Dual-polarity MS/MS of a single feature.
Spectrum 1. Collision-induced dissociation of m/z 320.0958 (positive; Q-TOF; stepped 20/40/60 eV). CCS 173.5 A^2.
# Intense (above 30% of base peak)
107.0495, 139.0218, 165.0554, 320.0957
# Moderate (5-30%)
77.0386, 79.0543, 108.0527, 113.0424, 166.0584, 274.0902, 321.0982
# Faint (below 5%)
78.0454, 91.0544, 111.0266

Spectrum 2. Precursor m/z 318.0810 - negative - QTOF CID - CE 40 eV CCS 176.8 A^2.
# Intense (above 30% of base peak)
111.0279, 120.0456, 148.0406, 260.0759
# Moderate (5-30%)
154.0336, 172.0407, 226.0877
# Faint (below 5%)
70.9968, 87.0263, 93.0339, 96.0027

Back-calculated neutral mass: 319.0885 from 320.0958 as [M+H]+; 319.0883 from 318.0810 as [M-H]-.
1. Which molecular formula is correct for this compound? C16H17NO4S
2. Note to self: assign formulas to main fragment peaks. from the [M-H]- precursor, 260.0759 C14H14NO2S-, 154.0336 C7H8NOS-, 148.0406 C8H6NO2-, 120.0456 C7H6NO-, 111.0279 C6H7S-
3. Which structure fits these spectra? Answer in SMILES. Cc1scc(C(=O)NCc2cccc(OCC(=O)O)c2)c1C
